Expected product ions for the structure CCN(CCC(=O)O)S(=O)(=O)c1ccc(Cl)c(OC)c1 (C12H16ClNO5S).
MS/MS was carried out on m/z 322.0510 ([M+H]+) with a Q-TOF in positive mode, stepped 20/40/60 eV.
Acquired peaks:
75.0233 [5]  77.0389 [29]  111.0006 [24]  113.0160 [5]  125.9874 [23]  141.0108 [66]  169.0168 [7]  204.9722 [23]  262.0304 [100]
CCS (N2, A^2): 165.4
